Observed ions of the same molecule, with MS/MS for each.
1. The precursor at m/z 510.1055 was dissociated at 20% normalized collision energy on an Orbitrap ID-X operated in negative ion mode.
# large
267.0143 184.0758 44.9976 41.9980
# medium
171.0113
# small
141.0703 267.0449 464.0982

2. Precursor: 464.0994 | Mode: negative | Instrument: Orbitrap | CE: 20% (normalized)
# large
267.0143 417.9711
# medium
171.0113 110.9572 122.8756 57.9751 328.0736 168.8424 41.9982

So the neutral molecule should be 465.1073 from 510.1055 as [M+HCOO]-, 465.1067 from 464.0994 as [M-H]-.
1. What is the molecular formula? C25H23NO4S2
2. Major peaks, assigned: from the [M+HCOO]- precursor, 267.0143 C12H11O3S2-, 171.0113 C7H7O3S-, 41.9980 CNO-
3. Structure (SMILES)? COc1ccc(S(=O)(=O)C(CNC(=O)Cc2cccc3ccccc23)c2cccs2)cc1
